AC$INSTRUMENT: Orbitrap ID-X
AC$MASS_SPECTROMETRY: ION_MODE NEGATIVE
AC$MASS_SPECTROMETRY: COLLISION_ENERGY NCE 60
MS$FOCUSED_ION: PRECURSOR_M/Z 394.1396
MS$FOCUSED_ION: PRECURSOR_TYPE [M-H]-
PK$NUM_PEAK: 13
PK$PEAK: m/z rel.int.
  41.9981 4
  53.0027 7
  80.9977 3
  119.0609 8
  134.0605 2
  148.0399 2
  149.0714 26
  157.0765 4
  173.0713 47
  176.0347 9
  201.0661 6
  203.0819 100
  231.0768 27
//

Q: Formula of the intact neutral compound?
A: C21H21N3O5
Q: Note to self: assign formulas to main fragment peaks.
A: 231.0768 C12H11N2O3-; 203.0819 C11H11N2O2-; 176.0347 C9H6NO3-; 173.0713 C10H9N2O-; 149.0714 C8H9N2O-
Q: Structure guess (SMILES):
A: O=C(Nc1cnc2c(c1)COCC2)C1CC(=O)N(c2ccc3c(c2)OCCO3)C1
Q: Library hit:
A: 1-(2,3-dihydro-1,4-benzodioxin-6-yl)-5-oxo-N-{5H,7H,8H-pyrano[4,3-b]pyridin-3-yl}pyrrolidine-3-carboxamide
